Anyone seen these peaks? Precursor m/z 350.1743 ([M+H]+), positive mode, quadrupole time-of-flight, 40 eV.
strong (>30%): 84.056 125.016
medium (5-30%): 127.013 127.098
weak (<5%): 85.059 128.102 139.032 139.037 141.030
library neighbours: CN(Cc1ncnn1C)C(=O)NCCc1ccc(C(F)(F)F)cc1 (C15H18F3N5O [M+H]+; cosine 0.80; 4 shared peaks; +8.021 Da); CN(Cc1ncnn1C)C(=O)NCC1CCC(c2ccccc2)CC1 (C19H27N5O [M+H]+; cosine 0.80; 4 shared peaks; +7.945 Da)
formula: C17H24ClN5O
diagnostic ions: 125.016 = chlorobenzyl
smiles: CC(C)CC(NC(=O)N(C)Cc1ncnn1C)c1ccc(Cl)cc1
name: 1-[1-(4-chlorophenyl)-3-methylbutyl]-3-methyl-3-[(1-methyl-1H-1,2,4-triazol-5-yl)methyl]urea
